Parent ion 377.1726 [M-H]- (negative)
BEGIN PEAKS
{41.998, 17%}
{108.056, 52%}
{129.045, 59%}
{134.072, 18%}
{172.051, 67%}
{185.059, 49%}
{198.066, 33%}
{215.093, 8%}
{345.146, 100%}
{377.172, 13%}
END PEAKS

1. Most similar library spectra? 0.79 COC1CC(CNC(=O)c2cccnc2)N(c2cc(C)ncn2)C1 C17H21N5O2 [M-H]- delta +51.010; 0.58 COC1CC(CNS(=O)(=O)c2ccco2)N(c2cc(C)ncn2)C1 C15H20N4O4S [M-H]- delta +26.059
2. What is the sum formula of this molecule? C20H22N6O2
3. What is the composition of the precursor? C20H21N6O2-
4. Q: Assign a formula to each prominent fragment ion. 345.146 C19H17N6O-; 215.093 C11H11N4O-; 198.066 C11H8N3O-; 172.051 C9H6N3O-; 134.072 C7H8N3-; 129.045 C8H5N2-; 108.056 C5H6N3-; 41.998 CNO-
5. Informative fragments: 41.998 = cyanate
6. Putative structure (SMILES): COC1CC(CNC(=O)c2cnc3cnccc3c2)N(c2cc(C)ncn2)C1
7. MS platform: Orbitrap ID-X
8. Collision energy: NCE 30%
